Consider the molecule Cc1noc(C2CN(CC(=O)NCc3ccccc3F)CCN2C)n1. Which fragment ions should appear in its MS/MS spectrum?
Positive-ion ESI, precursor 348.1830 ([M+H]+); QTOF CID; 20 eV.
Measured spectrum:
s (above 30% of base peak):
264.151
m (5-30%):
111.092
w (below 5%):
98.084
